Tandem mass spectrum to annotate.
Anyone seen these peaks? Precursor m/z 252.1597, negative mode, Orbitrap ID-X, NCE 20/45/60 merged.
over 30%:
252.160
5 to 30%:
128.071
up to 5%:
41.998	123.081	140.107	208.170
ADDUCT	[M-H]-
FORMULA	C14H23NO3
SMILES	CC1(C)C(C(=O)N2CCC(C(=O)O)CC2)C1(C)C
